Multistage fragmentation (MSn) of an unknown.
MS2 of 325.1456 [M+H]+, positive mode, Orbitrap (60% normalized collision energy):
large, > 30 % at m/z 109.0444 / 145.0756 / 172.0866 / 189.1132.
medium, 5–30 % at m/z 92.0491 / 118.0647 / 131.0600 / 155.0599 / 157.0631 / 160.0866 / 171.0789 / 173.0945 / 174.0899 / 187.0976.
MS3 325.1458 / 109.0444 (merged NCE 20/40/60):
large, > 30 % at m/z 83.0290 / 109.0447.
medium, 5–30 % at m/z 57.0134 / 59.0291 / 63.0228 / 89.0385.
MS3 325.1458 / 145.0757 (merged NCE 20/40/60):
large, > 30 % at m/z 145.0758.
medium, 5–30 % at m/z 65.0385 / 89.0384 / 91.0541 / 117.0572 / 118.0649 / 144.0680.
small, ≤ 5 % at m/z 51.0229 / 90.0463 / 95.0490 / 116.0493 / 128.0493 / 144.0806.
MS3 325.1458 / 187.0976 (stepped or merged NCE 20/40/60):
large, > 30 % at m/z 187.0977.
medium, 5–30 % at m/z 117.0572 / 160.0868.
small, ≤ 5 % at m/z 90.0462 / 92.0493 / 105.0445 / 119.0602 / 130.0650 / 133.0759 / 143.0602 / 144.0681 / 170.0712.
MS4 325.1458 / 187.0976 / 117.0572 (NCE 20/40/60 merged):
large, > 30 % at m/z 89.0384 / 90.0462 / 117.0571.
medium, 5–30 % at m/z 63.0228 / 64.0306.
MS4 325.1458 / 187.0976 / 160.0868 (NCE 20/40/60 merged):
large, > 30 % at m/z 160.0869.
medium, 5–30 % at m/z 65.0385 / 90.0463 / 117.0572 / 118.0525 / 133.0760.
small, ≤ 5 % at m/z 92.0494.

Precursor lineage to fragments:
C18H18FN4O+, minus C11H12N4O gives C7H6F+
C18H18FN4O+, minus C8H7FO gives C10H11N4+, minus C2H4N3 gives C8H7N+
C18H18FN4O+, minus C8H7FO gives C10H11N4+, minus CHN gives C9H10N3+
What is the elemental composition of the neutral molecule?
C18H17FN4O
Tentative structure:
Cn1nccc1-c1cncc(CNC(=O)Cc2ccc(F)cc2)c1
